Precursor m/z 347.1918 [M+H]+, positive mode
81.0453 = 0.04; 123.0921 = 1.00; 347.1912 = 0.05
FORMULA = C15H27FN4O2S
FRAGMENTS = 123.0921 C7H11N2+, 81.0453 C4H5N2+
SMILES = CCCn1cc(CN2CCCN(S(=O)(=O)CCCF)CC2)cn1
INSTRUMENT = Bruker timsTOF Pro 2
COLLISION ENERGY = 20 eV
CCS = 182.1
